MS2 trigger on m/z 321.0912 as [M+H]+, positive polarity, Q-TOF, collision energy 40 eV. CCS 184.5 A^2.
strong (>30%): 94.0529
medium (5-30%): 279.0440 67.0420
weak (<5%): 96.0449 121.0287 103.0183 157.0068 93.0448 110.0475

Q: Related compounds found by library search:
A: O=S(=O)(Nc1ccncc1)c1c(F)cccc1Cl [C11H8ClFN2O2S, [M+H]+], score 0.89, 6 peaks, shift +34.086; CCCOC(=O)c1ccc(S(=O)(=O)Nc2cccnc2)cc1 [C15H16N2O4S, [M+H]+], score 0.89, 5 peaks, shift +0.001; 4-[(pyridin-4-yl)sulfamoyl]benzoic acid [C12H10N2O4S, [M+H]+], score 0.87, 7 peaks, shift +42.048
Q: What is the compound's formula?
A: C15H16N2O4S
Q: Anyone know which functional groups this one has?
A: ester, sulfonamide, benzene ring, pyridine
Q: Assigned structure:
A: CCCOC(=O)c1ccc(S(=O)(=O)Nc2ccncc2)cc1
